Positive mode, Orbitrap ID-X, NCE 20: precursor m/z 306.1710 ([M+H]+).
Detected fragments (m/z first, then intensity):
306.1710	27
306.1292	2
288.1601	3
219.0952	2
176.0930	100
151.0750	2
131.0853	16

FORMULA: C18H19N5
GROUPS: benzene ring, imidazole, pyrimidine
SMILES: c12ccccc1C(Nc1ncnc3c1ncn3C1CC1)CCC2
